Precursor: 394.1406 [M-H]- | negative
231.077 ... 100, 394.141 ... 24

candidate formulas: C21H21N3O5 (-0.6 ppm), C21H27ClFNOS (-1.8 ppm), C9H24F3N9OS2 (-4.7 ppm); 60 CHNOPSFCl formulas within 5 ppm
formula: C21H21N3O5
fragments: 231.077 C12H11N2O3-
smiles: O=C(Nc1cnc2c(c1)COCC2)C1CC(=O)N(c2ccc3c(c2)OCCO3)C1
instrument: Orbitrap ID-X
collision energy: 20% (normalized)
